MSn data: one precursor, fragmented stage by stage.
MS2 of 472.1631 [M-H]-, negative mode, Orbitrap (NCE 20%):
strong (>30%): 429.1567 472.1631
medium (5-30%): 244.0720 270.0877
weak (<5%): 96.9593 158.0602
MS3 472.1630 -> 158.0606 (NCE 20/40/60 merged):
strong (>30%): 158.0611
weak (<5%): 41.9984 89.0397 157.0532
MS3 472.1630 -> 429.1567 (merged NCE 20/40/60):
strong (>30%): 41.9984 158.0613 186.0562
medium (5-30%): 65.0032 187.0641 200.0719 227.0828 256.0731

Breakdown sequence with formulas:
C25H22N5O5- -(C15H14N4O4)-> C10H8NO-
C25H22N5O5- -(CHNO)-> C24H21N4O4-
Question: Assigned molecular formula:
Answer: C25H23N5O5
Question: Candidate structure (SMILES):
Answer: C(=O)(NCc1cccc(C2(C)NC(=O)NC2=O)c1)c1cc(-c2cc(C)oc2C)nc2onc(C)c12
